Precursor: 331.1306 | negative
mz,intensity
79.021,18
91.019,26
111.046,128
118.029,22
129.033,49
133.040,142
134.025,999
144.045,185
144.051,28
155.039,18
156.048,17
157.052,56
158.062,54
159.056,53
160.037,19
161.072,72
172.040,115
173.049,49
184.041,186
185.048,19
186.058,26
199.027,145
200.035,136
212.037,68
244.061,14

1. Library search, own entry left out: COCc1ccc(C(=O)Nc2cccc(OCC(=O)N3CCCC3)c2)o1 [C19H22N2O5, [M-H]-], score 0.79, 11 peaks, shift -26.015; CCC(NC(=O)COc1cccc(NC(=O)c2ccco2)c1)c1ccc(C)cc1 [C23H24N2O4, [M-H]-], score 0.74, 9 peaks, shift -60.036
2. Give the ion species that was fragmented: [M-H]-
3. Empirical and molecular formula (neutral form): C17H20N2O5
4. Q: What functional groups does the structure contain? amide, methoxy, benzene ring, furan
5. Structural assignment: CCNC(=O)COc1cccc(NC(=O)c2ccc(COC)o2)c1
6. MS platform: Bruker timsTOF Pro 2
7. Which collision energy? 60 eV
8. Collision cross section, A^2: 184.0
